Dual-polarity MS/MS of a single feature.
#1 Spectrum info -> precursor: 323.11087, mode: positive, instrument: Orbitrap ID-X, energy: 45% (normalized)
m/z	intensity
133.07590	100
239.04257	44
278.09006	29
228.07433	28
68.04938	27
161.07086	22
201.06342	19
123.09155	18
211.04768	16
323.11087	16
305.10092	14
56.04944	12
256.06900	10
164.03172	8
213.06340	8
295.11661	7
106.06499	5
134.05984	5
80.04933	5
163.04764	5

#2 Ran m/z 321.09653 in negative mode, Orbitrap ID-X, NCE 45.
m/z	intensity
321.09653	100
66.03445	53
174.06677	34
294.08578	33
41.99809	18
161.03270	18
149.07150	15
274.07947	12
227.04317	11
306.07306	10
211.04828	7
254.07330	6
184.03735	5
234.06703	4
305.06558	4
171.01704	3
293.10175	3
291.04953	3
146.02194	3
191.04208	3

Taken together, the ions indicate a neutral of 322.1036 from 323.11087 as [M+H]+, 322.1038 from 321.09653 as [M-H]-.
{"formula": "C15H13F3N4O", "fragments": "from the [M-H]- precursor, 294.08578 C14H11F3N3O-, 174.06677 C9H8N3O-, 161.03270 C6H4F3N2-, 149.07150 C8H9N2O-, 41.99809 CNO-", "smiles": "O=c1[nH]c(C2CC2)nc2c1CN(c1ccc(C(F)(F)F)cn1)C2"}
